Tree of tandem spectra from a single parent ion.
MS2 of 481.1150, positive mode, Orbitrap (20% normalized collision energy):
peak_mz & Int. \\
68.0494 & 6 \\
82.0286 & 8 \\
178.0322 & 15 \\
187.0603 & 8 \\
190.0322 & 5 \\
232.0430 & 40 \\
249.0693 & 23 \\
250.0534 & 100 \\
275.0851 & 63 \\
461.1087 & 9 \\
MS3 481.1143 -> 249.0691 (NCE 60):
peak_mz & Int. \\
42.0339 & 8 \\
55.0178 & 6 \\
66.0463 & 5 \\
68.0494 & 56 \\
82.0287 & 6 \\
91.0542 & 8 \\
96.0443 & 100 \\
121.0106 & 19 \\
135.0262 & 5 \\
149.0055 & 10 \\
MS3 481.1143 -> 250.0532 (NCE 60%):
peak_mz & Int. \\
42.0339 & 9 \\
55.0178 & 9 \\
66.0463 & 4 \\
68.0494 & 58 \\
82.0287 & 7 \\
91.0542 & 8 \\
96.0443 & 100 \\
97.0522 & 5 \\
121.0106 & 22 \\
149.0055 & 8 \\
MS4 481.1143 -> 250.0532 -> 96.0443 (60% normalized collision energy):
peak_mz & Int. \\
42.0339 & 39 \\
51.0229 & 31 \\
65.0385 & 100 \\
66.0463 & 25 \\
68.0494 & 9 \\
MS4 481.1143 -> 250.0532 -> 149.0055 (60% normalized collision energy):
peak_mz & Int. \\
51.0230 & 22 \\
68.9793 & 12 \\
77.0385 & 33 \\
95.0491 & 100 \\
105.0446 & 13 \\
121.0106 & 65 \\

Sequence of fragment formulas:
C21H20F3N4O4S+ -(C9H7F3N2O2)-> C12H13N2O2S+
ADDUCT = [M+H]+
FORMULA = C21H19F3N4O4S
SMILES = Cc1cc(CSc2ccccc2C(=O)NCCNc2ccc(C(F)(F)F)cc2[N+](=O)[O-])on1
